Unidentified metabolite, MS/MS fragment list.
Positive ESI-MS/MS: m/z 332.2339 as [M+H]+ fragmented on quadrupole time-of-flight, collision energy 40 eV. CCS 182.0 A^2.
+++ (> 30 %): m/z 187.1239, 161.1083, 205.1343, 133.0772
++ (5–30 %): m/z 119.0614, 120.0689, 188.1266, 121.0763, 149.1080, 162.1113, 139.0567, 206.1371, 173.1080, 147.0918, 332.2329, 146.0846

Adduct [M+H]+ -> M = 332.2339 - 1.0073 = 331.2266 Da
There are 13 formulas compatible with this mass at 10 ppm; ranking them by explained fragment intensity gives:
C19H29N3O2 +2.0 ppm, 89%
C9H27F2N9O2 +3.2 ppm, 29%
C12H26FN9O +6.6 ppm, 20%
C14H27F2N7 -9.0 ppm, 15%
C17H28F3N3 +9.3 ppm, 14%
The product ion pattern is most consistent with C19H29N3O2 (mass error +2.0 ppm, RDBE 7).
MS2 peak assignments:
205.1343 C12H17N2O+, loss of C7H13NO
187.1239 C12H15N2+, loss of C7H15NO2
161.1083 C10H13N2+, loss of C9H17NO2
133.0772 C8H9N2+, loss of C11H21NO2
121.0763 C7H9N2+, loss of C12H21NO2
120.0689 C7H8N2+, loss of C12H22NO2
119.0614 C7H7N2+, loss of C12H23NO2
Parts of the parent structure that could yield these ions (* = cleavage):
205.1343 *CNc1ccccc1N1CCC(O)CC1
187.1239 *CNc1ccccc1N1CCC(*)CC1
Solution: 2-{[2-(4-hydroxypiperidin-1-yl)phenyl]amino}-1-(3-methylpiperidin-1-yl)ethan-1-one (C19H29N3O2), SMILES CC1CCCN(C(=O)CNc2ccccc2N2CCC(O)CC2)C1.
Note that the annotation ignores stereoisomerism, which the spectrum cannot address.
